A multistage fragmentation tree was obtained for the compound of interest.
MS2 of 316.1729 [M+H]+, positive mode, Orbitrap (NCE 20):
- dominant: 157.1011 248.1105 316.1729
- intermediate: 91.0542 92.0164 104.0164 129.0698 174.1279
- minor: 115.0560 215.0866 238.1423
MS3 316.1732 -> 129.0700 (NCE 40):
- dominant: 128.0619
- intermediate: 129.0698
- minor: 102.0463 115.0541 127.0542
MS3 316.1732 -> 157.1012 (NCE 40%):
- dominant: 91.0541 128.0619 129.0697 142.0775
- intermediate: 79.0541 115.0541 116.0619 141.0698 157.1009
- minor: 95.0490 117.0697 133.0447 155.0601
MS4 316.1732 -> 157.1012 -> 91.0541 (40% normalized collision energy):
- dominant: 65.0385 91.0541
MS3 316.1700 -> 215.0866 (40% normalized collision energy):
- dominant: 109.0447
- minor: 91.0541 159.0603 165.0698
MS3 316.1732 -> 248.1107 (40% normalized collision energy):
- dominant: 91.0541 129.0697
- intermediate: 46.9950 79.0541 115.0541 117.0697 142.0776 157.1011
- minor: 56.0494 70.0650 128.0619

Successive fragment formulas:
C19H26NOS+ -(C9H17NOS)-> C10H9+
C19H26NOS+ -(C7H13NOS)-> C12H13+ -(C5H6)-> C7H7+
C19H26NOS+ -(C5H8)-> C14H18NOS+
formula	C19H25NOS
smiles	O=C(CSC1CCCC1)N1CC2(CC(c3ccccc3)C2)C1
name	2-(cyclopentylsulfanyl)-1-{6-phenyl-2-azaspiro[3.3]heptan-2-yl}ethan-1-one
